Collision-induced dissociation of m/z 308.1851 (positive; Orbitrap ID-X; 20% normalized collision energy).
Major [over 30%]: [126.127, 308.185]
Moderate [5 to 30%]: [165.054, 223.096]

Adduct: [M+H]+
Formula: C17H25NO4
Precursor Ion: C17H26NO4+
Fragments: 223.096 C12H15O4+, 165.054 C9H9O3+, 126.127 C8H16N+
Neutral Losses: C5H11N (piperidine) to 223.096
Groups: ester; methoxy; tertiary amine; benzene ring; piperidine
Smiles: COc1ccc(C(=O)OC(C)CN2CCCCC2)cc1OC
